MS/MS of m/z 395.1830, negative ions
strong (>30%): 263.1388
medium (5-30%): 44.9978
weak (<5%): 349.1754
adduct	[M+HCOO]-
formula	C18H26N2O5
fragments	349.1754 C18H25N2O5-, 44.9978 CHO2-
rdbe	7
groups	ester, amide, methoxy, benzene ring
smiles	C(C)(C)CC(NC(=O)c1ccc(OC)cc1)C(=O)NCCC(=O)OC
instrument	Orbitrap ID-X
collision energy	NCE 20
